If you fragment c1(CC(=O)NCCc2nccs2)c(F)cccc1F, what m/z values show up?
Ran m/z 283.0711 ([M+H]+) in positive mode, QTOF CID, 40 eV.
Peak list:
Large: 112.0221 [C5H6NS+], 127.0361 [C7H5F2+]
Medium: 100.0219 [C4H6NS+], 114.0180
Small: 129.0489, 172.0574 [C8H8F2NO+]
CCS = 158.9
